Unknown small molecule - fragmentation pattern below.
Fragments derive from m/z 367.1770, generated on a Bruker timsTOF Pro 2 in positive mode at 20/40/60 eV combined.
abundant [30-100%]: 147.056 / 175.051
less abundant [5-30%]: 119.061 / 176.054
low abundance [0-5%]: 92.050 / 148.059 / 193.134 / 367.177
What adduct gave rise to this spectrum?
[M+H]+
Exact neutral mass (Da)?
366.1692
Assign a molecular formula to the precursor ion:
C20H23N4O3+
Which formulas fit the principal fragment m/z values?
175.051 C9H7N2O2+; 147.056 C8H7N2O+; 119.061 C7H7N2+; 92.050 C6H6N+
Q: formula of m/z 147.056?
C8H7N2O+
Determine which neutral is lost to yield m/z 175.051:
C11H16N2O
MolecularFormula:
C20H22N4O3
What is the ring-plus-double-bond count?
12
Functional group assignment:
amide, methoxy, aniline nitrogen, benzene ring, piperazine, imidazole
Assigned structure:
COc1cccc(N2CCN(C(=O)c3ccc4[nH]c(=O)n(C)c4c3)CC2)c1
